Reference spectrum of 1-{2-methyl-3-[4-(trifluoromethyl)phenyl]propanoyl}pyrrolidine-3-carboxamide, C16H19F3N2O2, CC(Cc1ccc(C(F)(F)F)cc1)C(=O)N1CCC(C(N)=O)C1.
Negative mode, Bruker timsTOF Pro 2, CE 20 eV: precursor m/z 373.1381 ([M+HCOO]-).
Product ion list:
267.1133  24 = C16H15N2O2- | 287.1212  30 | 307.1262  6 = C16H17F2N2O2- | 327.1325  100 = C16H18F3N2O2-
